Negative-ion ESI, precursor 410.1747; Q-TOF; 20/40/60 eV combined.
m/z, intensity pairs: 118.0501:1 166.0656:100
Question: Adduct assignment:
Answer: [M+HCOO]-
Question: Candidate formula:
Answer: C21H23N3O3
Question: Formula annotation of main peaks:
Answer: 166.0656 C12H8N-
Question: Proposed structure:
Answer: NC(=O)CC1COCCN1C(=O)CCn1c2ccccc2c2ccccc21
